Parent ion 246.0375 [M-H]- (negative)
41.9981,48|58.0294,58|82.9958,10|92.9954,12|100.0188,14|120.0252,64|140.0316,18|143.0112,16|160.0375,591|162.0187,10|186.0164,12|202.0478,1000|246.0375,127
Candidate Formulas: C5H9ClF3N5O (0.0 ppm), C13H7F2NO2 (+1.2 ppm), C7H13Cl2F2N3 (-2.8 ppm), C10H8F3NO3 (-3.4 ppm), C5H11F2N3O4S (+3.8 ppm); 15 CHNOPSFCl formulas within 5 ppm
Formula: C10H8F3NO3
Smiles: FC(F)(F)c1cc(NC(C)=O)cc(C(=O)O)c1
Instrument: Orbitrap ID-X
Collision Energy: stepped or merged NCE 20/30/60
